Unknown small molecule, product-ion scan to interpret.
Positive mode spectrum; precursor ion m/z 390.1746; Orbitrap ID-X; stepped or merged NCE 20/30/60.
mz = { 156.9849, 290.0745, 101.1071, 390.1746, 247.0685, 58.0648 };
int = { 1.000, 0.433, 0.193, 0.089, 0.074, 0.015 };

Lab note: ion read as [M+H]+, so M = 390.1746 - 1.0073 = 389.1673 Da.
44 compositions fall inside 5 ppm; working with C21H25ClFN3O (+0.8 ppm; RDBE 10).
Breaking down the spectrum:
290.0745 C16H14ClFNO+, loss of C5H12N2
156.9849 C7H3ClFO+, loss of C14H23N3
101.1071 C5H13N2+, loss of C16H13ClFNO
Possible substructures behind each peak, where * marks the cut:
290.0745 *C(CNC(=O)c1c(F)cccc1Cl)c1ccc(C)cc1
156.9849 *C(=O)c1c(F)cccc1Cl
101.1071 *N1CCN(C)CC1
Assigned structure Cc1ccc(C(CNC(=O)c2c(F)cccc2Cl)N2CCN(C)CC2)cc1; molecular formula C21H25ClFN3O.
Record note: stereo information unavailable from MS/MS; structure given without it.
